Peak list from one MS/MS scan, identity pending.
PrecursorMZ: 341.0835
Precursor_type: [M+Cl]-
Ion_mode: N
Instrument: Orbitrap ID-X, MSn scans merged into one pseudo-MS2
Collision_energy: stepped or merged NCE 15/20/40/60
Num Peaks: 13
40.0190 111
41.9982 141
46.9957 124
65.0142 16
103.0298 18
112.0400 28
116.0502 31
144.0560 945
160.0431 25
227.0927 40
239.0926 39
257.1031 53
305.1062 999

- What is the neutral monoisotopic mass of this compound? 306.1150
- Which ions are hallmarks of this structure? 41.9982 = cyanate
- From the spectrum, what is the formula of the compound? C14H18N4O2S
- Number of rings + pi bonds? 8
- Structure, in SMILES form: CSCCC(CO)NC(=O)c1cc(-c2ccccn2)n[nH]1
